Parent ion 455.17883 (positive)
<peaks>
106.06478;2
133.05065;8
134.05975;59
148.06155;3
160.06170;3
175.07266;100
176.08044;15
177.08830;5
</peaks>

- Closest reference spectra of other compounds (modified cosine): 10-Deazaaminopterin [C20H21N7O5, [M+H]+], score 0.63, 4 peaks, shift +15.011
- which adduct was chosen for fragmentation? [M+H]+
- Elemental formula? C20H22N8O5
- Chemical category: Amino acids, peptides, and analogues
- Functional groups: carboxylic acid, amide, aniline nitrogen, benzene ring, pyrimidine
- Assigned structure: CN(Cc1cnc2nc(N)nc(N)c2n1)c1ccc(C(=O)NC(CCC(=O)O)C(=O)O)cc1
- Name: methotrexate
- MS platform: Orbitrap ID-X
- Collision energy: 60% (normalized)
